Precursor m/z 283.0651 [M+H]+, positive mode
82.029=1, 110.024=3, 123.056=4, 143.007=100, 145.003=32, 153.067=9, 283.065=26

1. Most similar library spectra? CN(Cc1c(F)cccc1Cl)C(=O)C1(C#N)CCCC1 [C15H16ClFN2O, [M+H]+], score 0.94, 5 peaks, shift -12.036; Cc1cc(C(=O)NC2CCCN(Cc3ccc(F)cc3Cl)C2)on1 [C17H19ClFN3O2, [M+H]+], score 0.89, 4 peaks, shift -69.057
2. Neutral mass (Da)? 282.0571
3. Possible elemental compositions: C13H12ClFN2O2 (+2.4 ppm), C11H8F2N4O3 (+4.9 ppm), C7H12F5N2O2P (+7.7 ppm); 46 CHNOPSFCl formulas within 10 ppm
4. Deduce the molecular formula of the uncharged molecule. C13H12ClFN2O2
5. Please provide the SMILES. Cc1cc(C(=O)N(C)Cc2c(F)cccc2Cl)on1
6. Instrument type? Bruker timsTOF Pro 2
7. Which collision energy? 20 eV
8. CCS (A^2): 157.2
